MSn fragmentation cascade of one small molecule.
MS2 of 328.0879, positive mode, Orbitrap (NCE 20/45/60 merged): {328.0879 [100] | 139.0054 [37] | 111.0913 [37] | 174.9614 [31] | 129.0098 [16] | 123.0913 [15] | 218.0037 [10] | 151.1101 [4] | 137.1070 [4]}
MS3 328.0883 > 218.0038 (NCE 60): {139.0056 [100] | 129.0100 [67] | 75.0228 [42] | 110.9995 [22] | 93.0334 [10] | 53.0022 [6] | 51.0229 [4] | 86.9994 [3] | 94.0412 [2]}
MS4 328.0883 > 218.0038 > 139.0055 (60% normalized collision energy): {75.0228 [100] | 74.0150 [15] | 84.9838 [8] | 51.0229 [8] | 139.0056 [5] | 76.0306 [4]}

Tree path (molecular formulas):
C14H19ClN3O2S+ -(C6H10N2)-> C8H9ClNO2S+
- PRECURSOR_TYPE: [M+H]+
- Predicted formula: C14H18ClN3O2S
- Structural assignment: Cc1nn(CCNS(=O)(=O)c2ccc(Cl)cc2)c(C)c1C
- Compound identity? [(4-chlorophenyl)sulfonyl][2-(3,4,5-trimethylpyrazolyl)ethyl]amine
